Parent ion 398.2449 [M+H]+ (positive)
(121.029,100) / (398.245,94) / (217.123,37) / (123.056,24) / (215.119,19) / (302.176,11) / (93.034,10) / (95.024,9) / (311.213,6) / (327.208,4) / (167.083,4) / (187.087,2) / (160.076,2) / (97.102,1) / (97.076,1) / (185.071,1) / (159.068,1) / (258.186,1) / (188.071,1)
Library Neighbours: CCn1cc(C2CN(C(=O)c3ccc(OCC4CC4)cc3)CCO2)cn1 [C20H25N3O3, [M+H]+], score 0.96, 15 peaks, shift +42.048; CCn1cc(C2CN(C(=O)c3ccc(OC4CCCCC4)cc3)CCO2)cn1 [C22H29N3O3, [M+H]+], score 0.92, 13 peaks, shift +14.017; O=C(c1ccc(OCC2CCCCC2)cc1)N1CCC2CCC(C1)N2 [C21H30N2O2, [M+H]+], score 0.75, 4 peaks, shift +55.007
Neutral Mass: 397.2365
Formula: C23H31N3O3
Fragments: 217.123 C14H17O2+; 123.056 C6H7N2O+; 121.029 C7H5O2+
Groups: amide; benzene ring; morpholine; pyrazole
Smiles: CCn1cc(C2CN(C(=O)c3ccc(OCC4CCCCC4)cc3)CCO2)cn1
Instrument: Bruker timsTOF Pro 2
Collision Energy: 20/40/60 eV combined
Ccs: 215.4
